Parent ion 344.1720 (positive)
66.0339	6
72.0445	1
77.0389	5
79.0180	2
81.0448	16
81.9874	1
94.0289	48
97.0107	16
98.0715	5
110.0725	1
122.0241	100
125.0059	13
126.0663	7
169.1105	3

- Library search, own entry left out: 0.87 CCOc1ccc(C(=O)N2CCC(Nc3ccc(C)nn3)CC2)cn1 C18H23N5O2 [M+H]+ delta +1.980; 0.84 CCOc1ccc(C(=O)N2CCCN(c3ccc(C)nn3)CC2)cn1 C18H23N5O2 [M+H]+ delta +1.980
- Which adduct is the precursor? [M+H]+
- Candidate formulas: C16H29Cl2F2N (+0.6 ppm), C17H21N5O3 (+0.8 ppm), C9H26ClN9OS (-6.5 ppm), C17H26FNO3S (+8.7 ppm), C14H25N5O3S (-9.0 ppm); 42 CHNOPSFCl formulas within 10 ppm
- Top-ranked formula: C17H21N5O3
- Parent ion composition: C17H22N5O3+
- Write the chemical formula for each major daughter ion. 122.0241 C6H4NO2+, 94.0289 C5H4NO+, 81.0448 C4H5N2+
- Compound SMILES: Cc1n[nH]c(C2CN(C(=O)c3ccc(OCC4CC4)nc3)CCO2)n1
- Instrument: Bruker timsTOF Pro 2
- CE: 60 eV
- Collision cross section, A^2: 188.8
